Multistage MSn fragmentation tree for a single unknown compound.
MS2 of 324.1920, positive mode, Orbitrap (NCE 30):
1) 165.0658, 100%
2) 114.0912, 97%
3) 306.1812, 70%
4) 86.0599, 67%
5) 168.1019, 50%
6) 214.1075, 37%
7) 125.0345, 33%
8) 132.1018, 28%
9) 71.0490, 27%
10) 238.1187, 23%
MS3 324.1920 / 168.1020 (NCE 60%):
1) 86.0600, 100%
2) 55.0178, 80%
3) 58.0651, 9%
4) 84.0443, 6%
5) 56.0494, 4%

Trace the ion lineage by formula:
C16H26N3O4+, minus C7H12N2O2 gives C9H14NO2+
{"adduct": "[M+H]+", "formula": "C16H25N3O4", "smiles": "O=C(CCc1nc(C2CCCC2)no1)N1CCOCC1CCO"}
